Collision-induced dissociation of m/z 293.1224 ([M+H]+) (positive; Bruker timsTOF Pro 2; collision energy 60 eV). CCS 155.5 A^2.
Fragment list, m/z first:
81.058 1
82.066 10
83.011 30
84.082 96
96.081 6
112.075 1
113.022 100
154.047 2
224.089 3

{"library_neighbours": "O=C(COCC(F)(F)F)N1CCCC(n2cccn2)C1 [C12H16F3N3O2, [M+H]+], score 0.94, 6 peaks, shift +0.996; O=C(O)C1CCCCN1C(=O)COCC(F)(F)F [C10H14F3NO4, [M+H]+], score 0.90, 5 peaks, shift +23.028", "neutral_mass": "292.1147", "formula": "C11H15F3N4O2", "fragments": "113.022 C3H4F3O+, 96.081 C6H10N+, 84.082 C5H10N+, 83.011 C2H2F3+, 82.066 C5H8N+", "smiles": "O=C(COCC(F)(F)F)N1CCCC1Cn1ccnn1"}
